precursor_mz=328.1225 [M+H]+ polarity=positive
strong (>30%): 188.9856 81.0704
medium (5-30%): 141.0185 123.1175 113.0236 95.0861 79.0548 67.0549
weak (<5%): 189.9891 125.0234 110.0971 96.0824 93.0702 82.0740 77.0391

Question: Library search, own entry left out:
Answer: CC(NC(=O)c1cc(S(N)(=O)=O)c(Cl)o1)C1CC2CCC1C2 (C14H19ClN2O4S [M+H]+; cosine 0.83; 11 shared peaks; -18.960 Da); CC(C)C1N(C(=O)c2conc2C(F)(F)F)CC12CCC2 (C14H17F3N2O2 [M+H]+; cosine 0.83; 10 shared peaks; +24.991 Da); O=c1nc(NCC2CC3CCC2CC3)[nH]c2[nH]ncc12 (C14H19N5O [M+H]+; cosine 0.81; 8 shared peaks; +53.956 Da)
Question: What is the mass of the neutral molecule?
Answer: 327.1140
Question: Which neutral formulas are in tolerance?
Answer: C14H19FN3O3P (+1.3 ppm), C15H21NO5S (+3.6 ppm), C18H18ClN3O (+4.2 ppm), C10H22ClN5O3S (+6.2 ppm), C11H23FN3O3PS (-9.0 ppm); 46 CHNOPSFCl formulas within 10 ppm
Question: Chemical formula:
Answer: C15H21NO5S
Question: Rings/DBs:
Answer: 6
Question: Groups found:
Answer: ester; methoxy; sulfonamide; piperidine; furan
Question: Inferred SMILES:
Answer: COC(=O)c1coc(S(=O)(=O)N2CCCC3(CCCC3)C2)c1
Question: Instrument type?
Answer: Bruker timsTOF Pro 2
Question: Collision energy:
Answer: 40 eV
